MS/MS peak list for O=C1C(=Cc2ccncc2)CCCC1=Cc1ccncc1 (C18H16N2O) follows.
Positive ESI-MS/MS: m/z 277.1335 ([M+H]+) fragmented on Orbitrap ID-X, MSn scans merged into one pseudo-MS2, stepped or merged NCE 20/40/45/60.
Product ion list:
strong (>30%): 277.1335 [C18H17N2O+] 249.1386 [C17H17N2+]
medium (5-30%): 247.1229 [C17H15N2+] 156.0805 [C11H10N+] 93.0570 80.0492 [C5H6N+] 245.1073 [C17H13N2+] 130.0649 [C9H8N+] 79.0414 [C5H5N+]
weak (<5%): 221.1074 [C15H13N2+] 118.0649 [C8H8N+] 185.0835 [C12H11NO+] 157.0883 [C11H11N+] 176.0619 106.0649 [C7H8N+] 184.0756 [C12H10NO+]
